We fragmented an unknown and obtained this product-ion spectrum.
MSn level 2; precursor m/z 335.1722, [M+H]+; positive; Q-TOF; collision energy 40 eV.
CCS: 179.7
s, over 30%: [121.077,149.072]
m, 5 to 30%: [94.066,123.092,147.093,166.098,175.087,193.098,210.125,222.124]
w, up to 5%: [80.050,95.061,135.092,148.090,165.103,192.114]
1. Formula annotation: C16H22N4O4
2. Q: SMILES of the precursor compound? COCc1nocc1CNC(=O)c1c2c(nn1C)C(C)OC(C)C2
